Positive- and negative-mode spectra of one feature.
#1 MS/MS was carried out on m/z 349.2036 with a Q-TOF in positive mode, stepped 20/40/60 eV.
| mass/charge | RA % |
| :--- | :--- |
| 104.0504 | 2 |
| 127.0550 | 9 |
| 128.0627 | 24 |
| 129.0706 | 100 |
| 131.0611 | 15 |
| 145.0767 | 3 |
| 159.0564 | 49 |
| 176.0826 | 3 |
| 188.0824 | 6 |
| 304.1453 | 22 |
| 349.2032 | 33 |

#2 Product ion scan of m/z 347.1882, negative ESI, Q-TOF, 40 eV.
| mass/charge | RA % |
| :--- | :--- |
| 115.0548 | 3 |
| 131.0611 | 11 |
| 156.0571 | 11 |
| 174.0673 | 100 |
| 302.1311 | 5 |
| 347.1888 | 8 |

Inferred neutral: 348.1963 from 349.2036 as [M+H]+, 348.1955 from 347.1882 as [M-H]-
Formula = C21H24N4O
Fragments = from the [M+H]+ precursor, 304.1453 C19H18N3O+, 159.0564 C9H7N2O+, 131.0611 C8H7N2+, 129.0706 C10H9+, 128.0627 C10H8+
Smiles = Cc1nc2c(C(=O)NCC3(N(C)C)Cc4ccccc4C3)cccc2[nH]1
